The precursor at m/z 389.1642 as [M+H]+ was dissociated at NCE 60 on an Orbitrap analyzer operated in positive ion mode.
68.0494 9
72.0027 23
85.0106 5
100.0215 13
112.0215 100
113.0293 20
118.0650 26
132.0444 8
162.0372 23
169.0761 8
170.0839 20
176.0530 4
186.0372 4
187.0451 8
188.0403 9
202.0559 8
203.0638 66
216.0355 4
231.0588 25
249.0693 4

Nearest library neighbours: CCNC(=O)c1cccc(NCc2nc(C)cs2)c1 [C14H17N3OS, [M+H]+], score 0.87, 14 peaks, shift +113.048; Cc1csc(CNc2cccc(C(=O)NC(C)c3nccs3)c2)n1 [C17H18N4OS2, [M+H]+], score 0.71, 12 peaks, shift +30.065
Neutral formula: C19H24N4O3S
Annotated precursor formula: C19H25N4O3S+
What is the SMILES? COCC(=O)N1CCN(C(=O)c2cccc(NCc3nc(C)cs3)c2)CC1
